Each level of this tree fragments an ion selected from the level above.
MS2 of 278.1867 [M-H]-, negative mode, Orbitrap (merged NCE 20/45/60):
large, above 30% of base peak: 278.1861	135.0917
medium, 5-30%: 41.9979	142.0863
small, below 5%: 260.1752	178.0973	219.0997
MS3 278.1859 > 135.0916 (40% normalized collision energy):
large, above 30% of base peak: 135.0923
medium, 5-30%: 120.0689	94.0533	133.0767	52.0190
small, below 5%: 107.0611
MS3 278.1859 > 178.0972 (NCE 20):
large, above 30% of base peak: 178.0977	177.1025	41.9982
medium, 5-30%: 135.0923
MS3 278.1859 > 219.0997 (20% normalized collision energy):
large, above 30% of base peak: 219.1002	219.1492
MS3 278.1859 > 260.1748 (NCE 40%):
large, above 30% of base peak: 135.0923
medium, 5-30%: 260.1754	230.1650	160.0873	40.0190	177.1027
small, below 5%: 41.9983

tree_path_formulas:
C15H24N3O2- -(C6H12O)-> C9H12N3O-
C15H24N3O2- -(C4H11)-> C11H13N3O2-
C15H24N3O2- -(H2O)-> C15H22N3O-
Molecular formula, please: C15H25N3O2. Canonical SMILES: C(CO)(NC(=O)c1n[nH]c2c1CCCCC2)C(C)CC.
